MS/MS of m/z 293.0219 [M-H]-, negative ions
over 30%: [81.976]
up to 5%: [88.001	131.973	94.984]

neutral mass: 294.0286
candidate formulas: C10H9F3N2O3S (+2.0 ppm), C6H13Cl2FN4O4 (-2.1 ppm), C11H16FO2PS2 (-7.3 ppm), C11H10F3O4P (+7.8 ppm), C20H6O3 (-8.6 ppm); 72 CHNOPSFCl formulas within 10 ppm
formula: C10H9F3N2O3S
precursor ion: C10H8F3N2O3S-
smiles: O=C(O)C1(C(=O)NCc2nc(C(F)(F)F)cs2)CC1
instrument: Bruker timsTOF Pro 2
collision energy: 60 eV
ccs: 161.5
